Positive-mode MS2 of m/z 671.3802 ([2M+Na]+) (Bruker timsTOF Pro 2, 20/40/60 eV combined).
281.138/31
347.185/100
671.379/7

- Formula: C19H24N4O
- Annotated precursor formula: C38H48N8NaO2+
- Structure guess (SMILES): Cc1ccn2ncc(C(=O)N(CC3CC4C=CC3C4)C(C)C)c2n1
